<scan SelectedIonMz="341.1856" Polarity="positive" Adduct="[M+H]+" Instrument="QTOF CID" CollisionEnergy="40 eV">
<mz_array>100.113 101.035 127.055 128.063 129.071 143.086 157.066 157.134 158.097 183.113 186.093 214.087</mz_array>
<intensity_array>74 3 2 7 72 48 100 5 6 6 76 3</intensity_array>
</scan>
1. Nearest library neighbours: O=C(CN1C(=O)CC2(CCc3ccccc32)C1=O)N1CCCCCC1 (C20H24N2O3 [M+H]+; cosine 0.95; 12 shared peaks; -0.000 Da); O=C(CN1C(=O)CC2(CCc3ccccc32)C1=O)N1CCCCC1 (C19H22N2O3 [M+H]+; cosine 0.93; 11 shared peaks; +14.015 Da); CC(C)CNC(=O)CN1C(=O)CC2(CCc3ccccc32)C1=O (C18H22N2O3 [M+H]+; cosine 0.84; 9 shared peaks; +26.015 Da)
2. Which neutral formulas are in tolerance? C20H24N2O3 (-1.1 ppm), C11H26FN6O3P (-1.4 ppm), C19H29ClO3 (-6.5 ppm); 43 CHNOPSFCl formulas within 10 ppm
3. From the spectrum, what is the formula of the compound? C20H24N2O3
4. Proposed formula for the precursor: C20H25N2O3+
5. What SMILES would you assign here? CC1CCN(C(=O)CN2C(=O)CC3(CCc4ccccc43)C2=O)CC1
